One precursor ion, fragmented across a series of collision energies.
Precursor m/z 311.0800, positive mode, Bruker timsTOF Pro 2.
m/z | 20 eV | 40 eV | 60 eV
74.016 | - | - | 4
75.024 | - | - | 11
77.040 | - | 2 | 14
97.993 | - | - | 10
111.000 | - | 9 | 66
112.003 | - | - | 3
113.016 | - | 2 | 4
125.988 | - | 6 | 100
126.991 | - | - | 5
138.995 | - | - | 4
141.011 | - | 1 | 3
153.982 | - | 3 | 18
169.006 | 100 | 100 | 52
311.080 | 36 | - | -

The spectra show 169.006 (C8H6ClO2+) as the strongest signal at low energy, with 125.988 (C6H3ClO+) taking its place at high energy.
Precursor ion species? [M+H]+
MS2 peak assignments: 169.006 C8H6ClO2+, 153.982 C7H3ClO2+, 125.988 C6H3ClO+, 111.000 C6H4Cl+, 97.993 C5H3Cl+, 77.040 C6H5+, 75.024 C6H3+
Anyone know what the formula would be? C14H15ClN2O4
What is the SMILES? COc1cc(Cl)ccc1C(=O)N1CC2(CN(C)C(=O)O2)C1
